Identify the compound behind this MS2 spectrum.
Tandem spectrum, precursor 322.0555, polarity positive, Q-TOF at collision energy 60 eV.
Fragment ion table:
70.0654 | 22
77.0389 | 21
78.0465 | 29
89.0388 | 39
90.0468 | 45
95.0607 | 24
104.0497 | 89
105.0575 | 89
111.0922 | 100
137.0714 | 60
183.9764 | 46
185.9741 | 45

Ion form [M+H]+; neutral M computed as 322.0555 - 1.0073 = 321.0482.
Allowing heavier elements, C14H16BrN3O fits at +1.7 ppm (RDBE 8).
Main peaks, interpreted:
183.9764 C7H7BrN+, loss of C7H10N2O
137.0714 C7H9N2O+, loss of C7H8BrN
111.0922 C6H11N2+, loss of C8H6BrNO
105.0575 C7H7N+, loss of C7H10BrN2O
104.0497 C7H6N+, loss of C7H11BrN2O
90.0468 C7H6+, loss of C7H11BrN3O
89.0388 C7H5+, loss of C7H12BrN3O
With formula C14H16BrN3O, the structure that explains the spectrum is Cc1cc(NC(=O)c2c(C)nn(C)c2C)ccc1Br.
